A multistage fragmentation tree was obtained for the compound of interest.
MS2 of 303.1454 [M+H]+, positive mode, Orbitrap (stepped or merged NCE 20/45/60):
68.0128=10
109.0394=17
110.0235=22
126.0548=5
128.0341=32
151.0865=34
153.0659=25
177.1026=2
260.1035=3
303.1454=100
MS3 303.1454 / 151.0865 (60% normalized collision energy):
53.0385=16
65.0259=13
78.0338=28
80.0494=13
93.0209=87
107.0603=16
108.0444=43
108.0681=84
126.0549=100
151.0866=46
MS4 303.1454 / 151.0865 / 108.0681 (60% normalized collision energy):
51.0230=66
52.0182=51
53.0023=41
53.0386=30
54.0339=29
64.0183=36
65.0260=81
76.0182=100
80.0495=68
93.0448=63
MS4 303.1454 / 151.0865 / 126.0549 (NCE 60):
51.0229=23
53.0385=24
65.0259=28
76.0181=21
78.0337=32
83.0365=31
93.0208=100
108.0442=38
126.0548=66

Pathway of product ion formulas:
C15H19N4O3+, minus C7H8N2O2 gives C8H11N2O+, minus C2H3O gives C6H8N2+
1. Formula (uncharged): C15H18N4O3
2. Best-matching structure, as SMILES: COc1ccnc(N2CCN(C(=O)c3ncoc3C)CC2)c1
